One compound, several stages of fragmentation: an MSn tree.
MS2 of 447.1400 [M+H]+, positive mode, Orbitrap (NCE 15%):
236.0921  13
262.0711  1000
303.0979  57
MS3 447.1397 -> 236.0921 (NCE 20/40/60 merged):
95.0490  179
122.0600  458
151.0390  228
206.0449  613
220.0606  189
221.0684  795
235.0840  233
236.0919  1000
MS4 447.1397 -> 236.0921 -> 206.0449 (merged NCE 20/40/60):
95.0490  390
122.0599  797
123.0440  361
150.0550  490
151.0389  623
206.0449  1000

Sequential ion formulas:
C21H23N2O9+ -(C9H9NO5)-> C12H14NO4+ -(C2H6)-> C10H8NO4+
Formula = C21H22N2O9
Class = Phenylpropanoids and polyketides / Coumarins and derivatives
Np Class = Shikimates and Phenylpropanoids / Coumarins / Simple coumarins
Name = trichodermamide C
Smiles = COc1ccc2cc(N(C)C(=O)C3=NOC4C(O)C=CC(O)C4(O)C3)c(=O)oc2c1OC
Main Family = Trichocomaceae
